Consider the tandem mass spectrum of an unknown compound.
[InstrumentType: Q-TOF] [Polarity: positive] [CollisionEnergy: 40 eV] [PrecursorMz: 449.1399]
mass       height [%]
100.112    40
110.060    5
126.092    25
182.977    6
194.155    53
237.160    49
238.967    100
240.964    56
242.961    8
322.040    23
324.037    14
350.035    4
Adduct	[M+H]+
Neutral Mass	448.1320
Precursor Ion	C23H27Cl2N2O3+
Fragments	322.040 C16H14Cl2NO2+, 238.967 C11H5Cl2O2+, 237.160 C13H21N2O2+, 194.155 C12H20NO+, 182.977 C9H5Cl2+, 126.092 C7H12NO+, 110.060 C6H8NO+, 100.112 C6H14N+
Formula	C23H26Cl2N2O3
Rdbe	11
Groups	amide, benzene ring, piperidine, furan, aryl chloride
Smiles	O=C(c1ccc(-c2cccc(Cl)c2Cl)o1)N1CCC(C(=O)N2CCCCCC2)CC1
